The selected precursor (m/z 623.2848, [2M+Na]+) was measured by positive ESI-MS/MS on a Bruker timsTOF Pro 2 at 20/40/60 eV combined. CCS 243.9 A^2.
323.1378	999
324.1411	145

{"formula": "C17H20N2O3"}
